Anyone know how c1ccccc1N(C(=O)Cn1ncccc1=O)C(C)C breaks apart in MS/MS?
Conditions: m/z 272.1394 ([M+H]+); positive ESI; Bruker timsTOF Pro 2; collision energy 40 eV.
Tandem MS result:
81.046; 13 (C4H5N2+)
94.066; 4 (C6H8N+)
109.040; 100 (C5H5N2O+)
137.035; 6 (C6H5N2O2+)
Ion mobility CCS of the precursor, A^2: 159.1
